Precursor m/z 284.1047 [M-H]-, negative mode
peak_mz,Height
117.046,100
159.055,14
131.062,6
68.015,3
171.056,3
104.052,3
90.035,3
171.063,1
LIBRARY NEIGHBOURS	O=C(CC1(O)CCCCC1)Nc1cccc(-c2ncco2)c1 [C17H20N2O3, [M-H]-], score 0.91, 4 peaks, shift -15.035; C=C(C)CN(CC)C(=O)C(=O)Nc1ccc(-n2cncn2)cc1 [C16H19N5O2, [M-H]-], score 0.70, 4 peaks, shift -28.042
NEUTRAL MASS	285.1113
FORMULA	C15H15N3O3
RDBE	10
SMILES	n1ccoc1-c1cccc(NC(=O)C2CCC(=O)NC2)c1
NAME	N-[3-(1,3-oxazol-2-yl)phenyl]-6-oxopiperidine-3-carboxamide
INSTRUMENT	Bruker timsTOF Pro 2
COLLISION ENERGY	60 eV
CCS	171.4
